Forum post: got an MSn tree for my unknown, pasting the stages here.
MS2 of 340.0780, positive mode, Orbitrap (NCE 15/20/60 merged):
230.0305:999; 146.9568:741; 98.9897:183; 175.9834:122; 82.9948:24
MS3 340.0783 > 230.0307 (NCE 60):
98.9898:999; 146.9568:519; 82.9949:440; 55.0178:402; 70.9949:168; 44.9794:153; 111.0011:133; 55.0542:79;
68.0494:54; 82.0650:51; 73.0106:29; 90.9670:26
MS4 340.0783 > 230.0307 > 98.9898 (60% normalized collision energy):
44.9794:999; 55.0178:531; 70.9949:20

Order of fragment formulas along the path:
C14H18N3O3S2+ -(C5H6N2O)-> C9H12NO2S2+
Question: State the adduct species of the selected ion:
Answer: [M+H]+
Question: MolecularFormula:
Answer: C14H17N3O3S2
Question: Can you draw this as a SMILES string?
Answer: Cc1ccc(OC2CCCN(S(=O)(=O)c3cccs3)C2)nn1
